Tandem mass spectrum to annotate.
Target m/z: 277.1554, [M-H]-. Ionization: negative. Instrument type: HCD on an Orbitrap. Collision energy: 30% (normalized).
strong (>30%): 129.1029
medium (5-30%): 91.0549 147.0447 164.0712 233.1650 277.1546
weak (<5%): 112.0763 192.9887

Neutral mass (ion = [M-H]-): 277.1554 + 1.0073 = 278.1627 Da.
We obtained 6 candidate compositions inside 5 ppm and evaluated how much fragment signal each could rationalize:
C15H22N2O3 -1.3 ppm, 98%
C10H23ClN6O +1.8 ppm, 72%
C8H19FN8O2 +4.2 ppm, 94%
The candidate C15H22N2O3 wins on explained fragment intensity; error -1.3 ppm, RDBE 6.
Product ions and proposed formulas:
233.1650 C14H21N2O-, loss of carbon dioxide (CO2)
164.0712 C9H10NO2-, loss of C6H11NO
147.0447 C9H7O2-, loss of C6H14N2O
129.1029 C6H13N2O-, loss of C9H8O2
91.0549 C7H7-, loss of C8H14N2O3
Q: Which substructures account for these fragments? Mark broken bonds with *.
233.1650 *C(Cc1ccccc1)NC(=O)C(N)CC(C)C
164.0712 *NC(Cc1ccccc1)C(=O)O
147.0447 *C(Cc1ccccc1)C(=O)O
129.1029 *NC(=O)C(N)CC(C)C
Result: H-leu-phe-oh | C15H22N2O3 | CC(C)CC(N)C(=O)NC(Cc1ccccc1)C(=O)O
Q: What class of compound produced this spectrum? Organic acids and derivatives > Carboxylic acids and derivatives > Amino acids, peptides, and analogues
